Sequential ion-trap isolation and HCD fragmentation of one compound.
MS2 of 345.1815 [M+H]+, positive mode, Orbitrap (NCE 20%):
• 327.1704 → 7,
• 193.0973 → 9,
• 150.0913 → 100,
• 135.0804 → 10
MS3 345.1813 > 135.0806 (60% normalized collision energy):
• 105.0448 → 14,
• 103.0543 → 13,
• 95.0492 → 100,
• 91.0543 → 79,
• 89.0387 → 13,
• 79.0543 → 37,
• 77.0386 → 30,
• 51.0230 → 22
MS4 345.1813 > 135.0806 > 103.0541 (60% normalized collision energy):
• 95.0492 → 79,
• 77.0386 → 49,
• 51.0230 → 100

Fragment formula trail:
C19H25N2O4+ -(C10H14N2O3)-> C9H11O+ -(CH4O)-> C8H7+
1. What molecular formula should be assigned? C19H24N2O4
2. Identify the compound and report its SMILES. COc1cccc(C(O)CNC(=O)NC(C)c2cccc(OC)c2)c1
